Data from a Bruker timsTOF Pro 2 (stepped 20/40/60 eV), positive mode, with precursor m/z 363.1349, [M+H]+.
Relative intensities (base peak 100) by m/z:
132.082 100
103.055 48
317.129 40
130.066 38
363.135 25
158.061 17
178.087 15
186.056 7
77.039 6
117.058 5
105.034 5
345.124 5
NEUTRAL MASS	362.1267
PRECURSOR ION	C21H19N2O4+
FRAGMENTS	317.129 C20H17N2O2+; 186.056 C11H8NO2+; 178.087 C10H12NO2+; 158.061 C10H8NO+; 132.082 C9H10N+; 130.066 C9H8N+; 103.055 C8H7+; 77.039 C6H5+
NEUTRAL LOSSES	CH2O2 (formic acid (or H2O + CO)) to 317.129
DIAGNOSTIC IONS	77.039 = phenyl
FORMULA	C21H18N2O4
RDBE	14
GROUPS	carboxylic acid; amide; benzene ring
SMILES	O=C(O)C1Cc2ccccc2CN1C(=O)Cc1coc(-c2ccccc2)n1
NAME	2-[2-(2-phenyl-1,3-oxazol-4-yl)acetyl]-1,2,3,4-tetrahydroisoquinoline-3-carboxylic acid
